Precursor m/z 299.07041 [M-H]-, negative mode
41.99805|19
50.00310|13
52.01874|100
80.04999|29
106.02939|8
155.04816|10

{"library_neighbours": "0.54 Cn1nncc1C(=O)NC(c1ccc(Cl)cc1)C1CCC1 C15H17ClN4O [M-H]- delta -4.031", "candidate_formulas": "C15H13ClN4O (-0.3 ppm), C10H18FO7P (+0.9 ppm), C10H10F2N6O3 (-1.9 ppm), C13H9FN6O2 (+1.9 ppm), C13H17O6P (+4.7 ppm); 29 CHNOPSFCl formulas within 5 ppm", "formula": "C15H13ClN4O", "fragments": "155.04816 C9H5N3-, 106.02939 C6H4NO-, 80.04999 C5H6N-, 52.01874 C3H2N-, 50.00310 C3N-, 41.99805 CNO-", "diagnostic_ions": "41.99805 = cyanate", "smiles": "N#CC1(CC(=O)Nc2ccn(-c3ccccc3Cl)n2)CC1", "instrument": "Orbitrap ID-X", "collision_energy": "NCE 60%"}
